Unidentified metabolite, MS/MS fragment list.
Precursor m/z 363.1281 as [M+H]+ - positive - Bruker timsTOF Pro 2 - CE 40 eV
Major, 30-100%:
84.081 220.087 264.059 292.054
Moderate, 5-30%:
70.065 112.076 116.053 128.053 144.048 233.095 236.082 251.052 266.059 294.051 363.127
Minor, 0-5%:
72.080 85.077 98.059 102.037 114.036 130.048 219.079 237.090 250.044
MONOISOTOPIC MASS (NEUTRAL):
362.1201
Calculated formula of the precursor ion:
C20H19N4OS+
Which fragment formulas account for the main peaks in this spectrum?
264.059 C15H10N3S+; 220.087 C14H10N3+; 84.081 C5H10N+
Peak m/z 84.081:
C5H10N+
If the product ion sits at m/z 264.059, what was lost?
C5H9NO
Diagnostic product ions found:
70.065 = pyrrolinium (proline/pyrrolidine immonium)
Elemental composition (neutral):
C20H18N4OS
How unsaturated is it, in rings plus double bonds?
14
Predicted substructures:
amide, thioether, benzene ring, pyrrolidine, imidazole, pyrimidine
Give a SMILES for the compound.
O=C(CSc1nc2ccccc2c2nc3ccccc3n12)N1CCCC1
